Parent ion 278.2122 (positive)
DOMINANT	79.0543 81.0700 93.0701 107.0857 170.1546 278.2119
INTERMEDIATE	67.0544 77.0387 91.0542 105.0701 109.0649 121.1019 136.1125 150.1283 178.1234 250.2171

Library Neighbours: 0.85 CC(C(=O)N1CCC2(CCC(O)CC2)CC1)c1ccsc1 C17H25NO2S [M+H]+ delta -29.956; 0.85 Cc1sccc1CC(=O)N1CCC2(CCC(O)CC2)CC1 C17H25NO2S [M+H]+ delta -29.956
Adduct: [M+H]+
Candidate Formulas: C10H27N7S (+0.2 ppm), C14H28FNO3 (-1.4 ppm), C17H27NO2 (+2.7 ppm), C10H24FN7O (+8.2 ppm), C14H31NO2S (-9.5 ppm); 6 CHNOPSFCl formulas within 10 ppm
Formula: C17H27NO2
Smiles: C1CC1C1CC1C(=O)N1CCC2(CCC(O)CC2)CC1
Instrument: Bruker timsTOF Pro 2
Collision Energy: 40 eV
Ccs: 172.6
